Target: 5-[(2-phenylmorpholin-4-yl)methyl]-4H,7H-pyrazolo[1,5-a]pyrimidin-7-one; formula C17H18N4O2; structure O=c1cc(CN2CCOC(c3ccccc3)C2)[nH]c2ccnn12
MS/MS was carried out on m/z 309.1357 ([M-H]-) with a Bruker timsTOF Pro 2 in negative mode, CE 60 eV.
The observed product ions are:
105.0326(13); 118.0290(88); 119.0372(6); 119.0491(24); 134.0363(4); 147.0435(100); 173.0485(3); 175.0614(5)
CCS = 180.8
